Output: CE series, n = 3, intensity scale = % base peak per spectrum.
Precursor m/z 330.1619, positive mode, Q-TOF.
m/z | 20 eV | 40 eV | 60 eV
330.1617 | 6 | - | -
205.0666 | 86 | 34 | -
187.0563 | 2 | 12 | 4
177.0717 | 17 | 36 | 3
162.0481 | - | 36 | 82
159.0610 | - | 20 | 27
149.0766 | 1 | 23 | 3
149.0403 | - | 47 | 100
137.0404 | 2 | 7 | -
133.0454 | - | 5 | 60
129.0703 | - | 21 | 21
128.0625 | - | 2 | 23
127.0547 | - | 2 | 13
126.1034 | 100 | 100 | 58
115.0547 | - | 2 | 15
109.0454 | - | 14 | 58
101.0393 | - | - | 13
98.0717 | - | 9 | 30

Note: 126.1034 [C6H12N3+] is the top peak at low CE, replaced by 149.0403 [C9H6FO+] once the energy is high.
adduct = [M+H]+
fragments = 205.0666 C12H10FO2+, 187.0563 C12H8FO+, 177.0717 C11H10FO+, 159.0610 C11H8F+, 149.0766 C10H10F+, 149.0403 C9H6FO+, 133.0454 C9H6F+, 129.0703 C10H9+
formula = C18H20FN3O2
smiles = CCc1[nH]nc(NC(=O)C2CC23CCOc2ccc(F)cc23)c1C
